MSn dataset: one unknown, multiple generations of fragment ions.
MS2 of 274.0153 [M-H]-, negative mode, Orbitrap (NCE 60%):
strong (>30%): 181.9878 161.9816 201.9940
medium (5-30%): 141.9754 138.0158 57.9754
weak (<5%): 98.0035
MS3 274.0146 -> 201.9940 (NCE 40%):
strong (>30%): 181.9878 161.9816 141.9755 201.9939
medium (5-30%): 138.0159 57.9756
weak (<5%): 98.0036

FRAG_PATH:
C11H7F3NO2S- -(C3H4O2)-> C8H3F3NS-
Which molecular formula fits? C11H8F3NO2S
Output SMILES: O=C(O)CCc1nc2cc(C(F)(F)F)ccc2s1
Known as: 3-[5-(trifluoromethyl)-1,3-benzothiazol-2-yl]propanoic acid
